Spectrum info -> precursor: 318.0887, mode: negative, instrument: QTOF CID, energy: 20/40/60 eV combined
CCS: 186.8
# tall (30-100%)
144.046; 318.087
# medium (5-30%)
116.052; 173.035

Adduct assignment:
[M-H]-
Parent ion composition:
C18H12N3O3-
Can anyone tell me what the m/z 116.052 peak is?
C8H6N-
Neutral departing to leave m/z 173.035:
C9H7NO
Which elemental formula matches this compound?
C18H13N3O3
What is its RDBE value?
14
Please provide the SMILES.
Cc1nc2cc(NC(=O)c3cc(=O)[nH]c4ccccc34)ccc2o1
